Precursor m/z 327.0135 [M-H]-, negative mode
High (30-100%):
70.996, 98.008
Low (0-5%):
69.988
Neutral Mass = 328.0204
Candidate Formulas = C17H9FO4S (+0.7 ppm), C14H14Cl2N2OS (+1.2 ppm), C12H10ClFN4O2S (+3.3 ppm); 111 CHNOPSFCl formulas within 10 ppm
Formula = C14H14Cl2N2OS
Rdbe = 8
Groups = amide; benzene ring; thiazole; aryl chloride
Smiles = Cc1ncsc1C(=O)NC(C)(C)c1ccc(Cl)c(Cl)c1
Instrument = Bruker timsTOF Pro 2
Collision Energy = 40 eV
Ccs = 174.5
